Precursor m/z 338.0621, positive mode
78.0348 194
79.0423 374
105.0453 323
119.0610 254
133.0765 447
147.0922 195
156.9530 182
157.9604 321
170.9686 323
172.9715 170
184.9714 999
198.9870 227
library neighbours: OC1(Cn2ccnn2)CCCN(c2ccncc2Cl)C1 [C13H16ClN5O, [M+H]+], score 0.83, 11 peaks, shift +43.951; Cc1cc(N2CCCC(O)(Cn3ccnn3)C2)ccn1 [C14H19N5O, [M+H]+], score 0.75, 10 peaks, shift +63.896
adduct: [M+H]+
formula: C13H16BrN5O
groups: alcohol, pyridine, piperidine, aryl bromide
name: 1-(3-bromopyridin-4-yl)-3-[(1H-1,2,3-triazol-1-yl)methyl]piperidin-3-ol
smiles: n1nccn1CC1(O)CCCN(c2ccncc2Br)C1
instrument: Bruker timsTOF Pro 2
collision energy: 60 eV
ccs: 162.2
